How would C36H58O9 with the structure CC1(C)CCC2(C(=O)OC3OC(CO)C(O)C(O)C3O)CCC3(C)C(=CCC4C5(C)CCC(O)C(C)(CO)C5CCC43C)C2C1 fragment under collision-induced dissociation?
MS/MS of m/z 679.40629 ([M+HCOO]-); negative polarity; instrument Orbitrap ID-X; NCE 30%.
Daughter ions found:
(471.34776, 100)(C30H47O4-) (207.05005, 11)(C7H11O7-) (44.99761, 6)(CHO2-) (101.02378, 3)(C4H5O3-) (59.01315, 2)(C2H3O2-)
